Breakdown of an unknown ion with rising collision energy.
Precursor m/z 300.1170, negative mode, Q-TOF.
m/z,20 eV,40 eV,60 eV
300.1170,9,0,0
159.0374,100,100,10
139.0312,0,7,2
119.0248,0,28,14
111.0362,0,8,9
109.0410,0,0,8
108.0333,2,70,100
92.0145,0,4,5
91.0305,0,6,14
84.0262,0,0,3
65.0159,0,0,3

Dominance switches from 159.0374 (C6H5F2N2O-) to 108.0333 (C5H4N2O-) across the collision energy range.
Q: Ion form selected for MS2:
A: [M-H]-
Q: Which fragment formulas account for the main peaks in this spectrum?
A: 159.0374 C6H5F2N2O-, 119.0248 C6H3N2O-, 108.0333 C5H4N2O-, 91.0305 C5H3N2-
Q: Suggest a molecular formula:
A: C13H17F2N3O3
Q: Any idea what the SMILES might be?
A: CCC1OCCC1NC(=O)Nc1ccc(OC(F)F)nc1
